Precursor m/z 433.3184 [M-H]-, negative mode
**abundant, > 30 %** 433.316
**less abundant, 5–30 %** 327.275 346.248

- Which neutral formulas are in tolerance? C24H42N4O3 (0.0 ppm), C24H50O2S2 (+1.0 ppm), C19H43ClN8O (+1.9 ppm), C21H43FN4O4 (-2.7 ppm), C17H39FN10O2 (+3.5 ppm); 12 CHNOPSFCl formulas within 5 ppm
- Formula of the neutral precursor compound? C24H42N4O3
- Class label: Amino acids, peptides, and analogues
- Compound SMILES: CCCC(=O)NC(Cc1ccc(O)cc1)C(=O)NCCCCCCCNCCCCN
- Substance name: Philanthotoxin-74
- Instrument: Orbitrap ID-X
- Energy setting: NCE 20
